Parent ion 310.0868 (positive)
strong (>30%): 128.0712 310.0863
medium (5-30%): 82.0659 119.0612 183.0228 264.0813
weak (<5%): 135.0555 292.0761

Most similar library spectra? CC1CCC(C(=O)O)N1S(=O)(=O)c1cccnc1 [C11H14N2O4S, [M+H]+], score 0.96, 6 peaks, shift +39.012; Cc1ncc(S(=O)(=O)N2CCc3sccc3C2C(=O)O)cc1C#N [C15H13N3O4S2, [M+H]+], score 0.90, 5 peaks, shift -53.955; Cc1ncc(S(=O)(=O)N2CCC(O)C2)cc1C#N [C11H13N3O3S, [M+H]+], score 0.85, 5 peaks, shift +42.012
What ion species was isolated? [M+H]+
Candidate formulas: C8H10F3N7O3 (-0.6 ppm), C9H18ClF2NO6 (+1.5 ppm), C13H15N3O4S (+3.9 ppm), C14H16FN3S2 (+8.3 ppm); 58 CHNOPSFCl formulas within 10 ppm
Assigned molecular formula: C13H15N3O4S
Which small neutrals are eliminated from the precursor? CH2O2 (formic acid (or H2O + CO)) to 264.0813
Any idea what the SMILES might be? Cc1ncc(S(=O)(=O)N2CC(C)C(C(=O)O)C2)cc1C#N
Which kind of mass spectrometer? Bruker timsTOF Pro 2
Collision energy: 20 eV
